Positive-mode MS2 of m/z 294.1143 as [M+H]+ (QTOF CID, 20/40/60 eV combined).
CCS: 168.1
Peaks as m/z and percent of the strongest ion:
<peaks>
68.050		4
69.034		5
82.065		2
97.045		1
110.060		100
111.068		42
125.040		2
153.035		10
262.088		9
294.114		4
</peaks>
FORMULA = C15H16FNO4
SMILES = Cc1oc(COc2cc(C(=O)OC)cc(F)c2C)nc1C
NAME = methyl 3-[(4,5-dimethyl-1,3-oxazol-2-yl)methoxy]-5-fluoro-4-methylbenzoate
